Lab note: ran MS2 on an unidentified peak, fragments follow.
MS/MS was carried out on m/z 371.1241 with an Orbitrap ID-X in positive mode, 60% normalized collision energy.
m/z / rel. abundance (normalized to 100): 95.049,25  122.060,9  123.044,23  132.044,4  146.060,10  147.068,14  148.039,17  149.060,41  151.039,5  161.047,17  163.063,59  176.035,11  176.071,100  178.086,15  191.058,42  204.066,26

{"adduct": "[M+H]+", "formula": "C19H18N2O6", "smiles": "COc1ccc(OC)c2[nH]c(C(=O)NC(C(=O)O)c3ccc(O)cc3)cc12"}
